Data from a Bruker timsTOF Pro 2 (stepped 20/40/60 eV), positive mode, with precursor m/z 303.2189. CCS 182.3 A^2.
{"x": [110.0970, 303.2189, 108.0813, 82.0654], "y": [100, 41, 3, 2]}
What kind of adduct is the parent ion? [M+H]+
Possible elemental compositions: C14H27FN4O2 (-0.6 ppm), C17H26N4O (+3.2 ppm), C12H26F4N4 (+7.5 ppm); 9 CHNOPSFCl formulas within 10 ppm
Provide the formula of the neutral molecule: C17H26N4O
Formula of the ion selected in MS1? C17H27N4O+
Count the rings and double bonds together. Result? 7
Candidate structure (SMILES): Cc1c(NC(=O)C23CCCN2CCC3)cnn1C1CCCC1
